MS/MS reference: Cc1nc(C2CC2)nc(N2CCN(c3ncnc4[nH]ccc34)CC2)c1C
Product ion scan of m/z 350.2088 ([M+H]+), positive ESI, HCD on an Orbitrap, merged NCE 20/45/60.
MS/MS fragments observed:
70.065 21
118.040 49
161.082 105
164.118 33
176.118 24
187.098 638
190.134 227
350.208 999
